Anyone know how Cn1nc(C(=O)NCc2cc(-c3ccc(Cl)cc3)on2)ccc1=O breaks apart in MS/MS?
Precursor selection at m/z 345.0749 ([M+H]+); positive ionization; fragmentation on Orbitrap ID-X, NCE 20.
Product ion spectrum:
# medium (5-30%)
345.0739 [C16H14ClN4O3+]
# strong (30-100%)
137.0341 [C6H5N2O2+]; 155.0446; 166.0606 [C7H8N3O2+]
